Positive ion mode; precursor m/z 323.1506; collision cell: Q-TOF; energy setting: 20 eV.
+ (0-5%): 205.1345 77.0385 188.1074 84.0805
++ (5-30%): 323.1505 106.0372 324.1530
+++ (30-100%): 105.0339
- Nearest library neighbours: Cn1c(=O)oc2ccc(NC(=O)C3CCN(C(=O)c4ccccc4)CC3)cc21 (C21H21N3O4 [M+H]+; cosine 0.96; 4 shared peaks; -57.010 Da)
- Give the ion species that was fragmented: [M+H]+
- Neutral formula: C18H18N4O2
- Substructure-indicative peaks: 105.0339 = benzoyl, 77.0385 = phenyl
- Structure, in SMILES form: N#Cc1c[nH]c(C(=O)NC2CCN(C(=O)c3ccccc3)CC2)c1
